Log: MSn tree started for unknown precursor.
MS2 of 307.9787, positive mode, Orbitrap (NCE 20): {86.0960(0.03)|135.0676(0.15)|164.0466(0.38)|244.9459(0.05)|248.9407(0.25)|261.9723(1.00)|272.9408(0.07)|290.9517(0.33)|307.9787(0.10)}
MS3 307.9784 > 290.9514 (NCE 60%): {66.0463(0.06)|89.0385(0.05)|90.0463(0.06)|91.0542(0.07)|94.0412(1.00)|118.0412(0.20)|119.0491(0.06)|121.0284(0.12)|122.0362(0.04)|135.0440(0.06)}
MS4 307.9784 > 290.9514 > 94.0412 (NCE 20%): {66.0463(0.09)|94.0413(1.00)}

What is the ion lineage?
C9H11INO3+ -(H3N)-> C9H8IO3+ -(C3H2IO2)-> C6H6O+
ADDUCT	[M+H]+
FORMULA	C9H10INO3
CLASS	Organic acids and derivatives > Carboxylic acids and derivatives > Amino acids, peptides, and analogues
NP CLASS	Amino acids and Peptides; Small peptides
NAME	3-Iodo-L-tyrosine
SMILES	NC(Cc1ccc(O)c(I)c1)C(=O)O
REPORTED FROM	Homo sapiens
